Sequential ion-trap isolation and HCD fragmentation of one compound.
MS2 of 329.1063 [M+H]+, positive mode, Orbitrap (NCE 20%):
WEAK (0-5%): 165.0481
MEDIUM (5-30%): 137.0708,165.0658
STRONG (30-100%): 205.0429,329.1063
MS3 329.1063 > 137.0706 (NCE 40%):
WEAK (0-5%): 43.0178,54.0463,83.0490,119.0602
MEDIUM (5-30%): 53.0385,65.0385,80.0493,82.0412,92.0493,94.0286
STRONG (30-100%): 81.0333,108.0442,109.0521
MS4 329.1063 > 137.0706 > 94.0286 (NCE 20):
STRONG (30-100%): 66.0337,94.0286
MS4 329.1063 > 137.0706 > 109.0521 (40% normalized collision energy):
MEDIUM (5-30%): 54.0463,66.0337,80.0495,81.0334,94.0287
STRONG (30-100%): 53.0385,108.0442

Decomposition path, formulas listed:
C16H17N4O2S+ -(C9H8N2OS)-> C7H9N2O+ -(C2H5N)-> C5H4NO+
C16H17N4O2S+ -(C9H8N2OS)-> C7H9N2O+ -(CH2N)-> C6H7NO+
{"formula": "C16H16N4O2S", "smiles": "Cc1ccc(C=NNC(=O)CSc2nc3ccccc3n2C)o1"}
